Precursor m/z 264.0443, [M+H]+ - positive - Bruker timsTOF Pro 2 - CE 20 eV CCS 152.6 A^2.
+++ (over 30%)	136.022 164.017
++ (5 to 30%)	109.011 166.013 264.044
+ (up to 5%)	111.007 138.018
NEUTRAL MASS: 263.0365
CANDIDATE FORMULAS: C6H12F2NO6P (0.0 ppm), C11H6F5NO (+0.3 ppm), C9H3F2N7O (+1.2 ppm), C11H9N3O3S (+2.1 ppm), C8H8ClF2N5O (-5.8 ppm); 36 CHNOPSFCl formulas within 10 ppm
FORMULA: C11H9N3O3S
FRAGMENTS: 164.017 C8H6NOS+, 136.022 C7H6NS+
SMILES: c1csc(-c2nc(Cn3c(C)noc3=O)co2)c1
